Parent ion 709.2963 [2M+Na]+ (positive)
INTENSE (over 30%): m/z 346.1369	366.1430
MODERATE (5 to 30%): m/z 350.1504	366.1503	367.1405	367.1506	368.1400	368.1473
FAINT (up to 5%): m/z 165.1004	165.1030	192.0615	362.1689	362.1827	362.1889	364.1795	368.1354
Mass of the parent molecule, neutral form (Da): 343.1530
Anyone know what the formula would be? C16H23F2N3OS
Putative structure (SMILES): C1(CNC(=O)N2CCCC2c2csc(C)n2)CCC(F)(F)CC1
Identify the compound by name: (2R)-N-[(4,4-difluorocyclohexyl)methyl]-2-(2-methyl-1,3-thiazol-4-yl)pyrrolidine-1-carboxamide
Which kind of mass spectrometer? Bruker timsTOF Pro 2
Collision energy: 60 eV
CCS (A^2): 255.8
